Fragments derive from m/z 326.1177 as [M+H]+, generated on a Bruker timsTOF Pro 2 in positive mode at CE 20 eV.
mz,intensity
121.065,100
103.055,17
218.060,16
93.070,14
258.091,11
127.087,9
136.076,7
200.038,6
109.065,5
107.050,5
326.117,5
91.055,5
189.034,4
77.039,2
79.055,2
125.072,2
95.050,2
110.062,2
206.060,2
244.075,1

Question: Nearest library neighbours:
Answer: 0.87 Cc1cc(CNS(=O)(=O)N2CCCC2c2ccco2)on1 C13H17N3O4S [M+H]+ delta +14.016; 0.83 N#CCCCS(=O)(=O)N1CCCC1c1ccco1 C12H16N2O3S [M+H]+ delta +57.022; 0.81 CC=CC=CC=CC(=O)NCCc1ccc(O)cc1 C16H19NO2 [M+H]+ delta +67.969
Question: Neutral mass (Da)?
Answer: 325.1096
Question: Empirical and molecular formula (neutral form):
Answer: C14H19N3O4S
Question: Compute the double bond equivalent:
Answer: 7
Question: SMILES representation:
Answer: c1ccc(C2CCCN2S(=O)(=O)NCc2cc(CC)no2)o1
Question: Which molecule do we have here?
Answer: N-[(3-ethyl-1,2-oxazol-5-yl)methyl]-2-(furan-2-yl)pyrrolidine-1-sulfonamide
